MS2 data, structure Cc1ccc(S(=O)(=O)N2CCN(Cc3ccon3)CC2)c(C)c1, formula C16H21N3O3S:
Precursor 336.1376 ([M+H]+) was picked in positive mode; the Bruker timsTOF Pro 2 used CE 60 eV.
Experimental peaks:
68.0497[23%]
70.0654[27%]
77.0389[35%]
79.0544[38%]
81.0448[24%]
82.0289[40%]
82.0527[19%]
83.0368[72%]
83.0606[81%]
84.0680[36%]
85.0762[84%]
95.0606[21%]
96.0681[13%]
97.0762[100%]
103.0546[25%]
105.0701[92%]
109.0397[20%]
110.0478[13%]
121.0764[27%]
125.0712[98%]
